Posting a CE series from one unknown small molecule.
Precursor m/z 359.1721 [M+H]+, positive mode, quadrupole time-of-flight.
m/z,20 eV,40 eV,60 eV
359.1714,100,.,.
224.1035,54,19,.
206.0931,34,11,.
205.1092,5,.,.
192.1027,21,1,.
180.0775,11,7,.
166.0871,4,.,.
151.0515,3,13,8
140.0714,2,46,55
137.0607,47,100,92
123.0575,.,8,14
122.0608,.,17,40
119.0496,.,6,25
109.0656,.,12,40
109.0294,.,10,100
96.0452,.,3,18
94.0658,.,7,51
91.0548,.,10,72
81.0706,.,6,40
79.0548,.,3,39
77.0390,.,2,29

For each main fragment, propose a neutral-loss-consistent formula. 206.0931 C10H12N3O2+, 192.1027 C11H14NO2+, 180.0775 C8H10N3O2+, 151.0515 C7H7N2O2+, 137.0607 C8H9O2+, 122.0608 C7H8NO+, 119.0496 C8H7O+, 109.0656 C7H9O+. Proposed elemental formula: C18H22N4O4. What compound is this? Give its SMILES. Cc1noc(C2CC(=O)N(C3CN(C(=O)c4occc4C(C)C)C3)C2)n1.
